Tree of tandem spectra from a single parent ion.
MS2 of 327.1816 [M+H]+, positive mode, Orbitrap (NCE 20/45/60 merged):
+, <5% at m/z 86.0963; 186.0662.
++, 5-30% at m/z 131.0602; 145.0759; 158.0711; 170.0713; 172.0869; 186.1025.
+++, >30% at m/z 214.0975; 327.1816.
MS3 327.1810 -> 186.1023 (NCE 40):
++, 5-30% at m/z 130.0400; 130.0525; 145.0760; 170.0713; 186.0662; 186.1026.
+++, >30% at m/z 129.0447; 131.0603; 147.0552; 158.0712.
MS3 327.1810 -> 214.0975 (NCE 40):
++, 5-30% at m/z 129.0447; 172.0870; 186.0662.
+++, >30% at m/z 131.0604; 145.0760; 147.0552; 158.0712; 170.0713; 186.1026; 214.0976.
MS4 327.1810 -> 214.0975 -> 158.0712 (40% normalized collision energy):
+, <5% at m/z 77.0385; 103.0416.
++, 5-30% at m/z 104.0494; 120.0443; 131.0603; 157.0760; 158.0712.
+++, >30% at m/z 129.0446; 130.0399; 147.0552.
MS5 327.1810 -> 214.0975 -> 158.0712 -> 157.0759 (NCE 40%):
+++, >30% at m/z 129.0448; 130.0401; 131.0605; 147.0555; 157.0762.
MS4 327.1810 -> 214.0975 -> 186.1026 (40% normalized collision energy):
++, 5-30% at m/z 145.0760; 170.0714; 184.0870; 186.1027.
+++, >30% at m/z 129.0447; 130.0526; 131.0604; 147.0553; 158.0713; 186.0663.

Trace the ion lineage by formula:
C18H23N4O2+ -(C7H11NO2)-> C11H12N3+
C18H23N4O2+ -(C6H11NO)-> C12H12N3O+ -(C3H4O)-> C9H8N3+
C18H23N4O2+ -(C6H11NO)-> C12H12N3O+ -(CO)-> C11H12N3+
Formula: C18H22N4O2
Smiles: O=C(C1CN(c2cnc3ccccc3n2)CCO1)N1CCCCC1
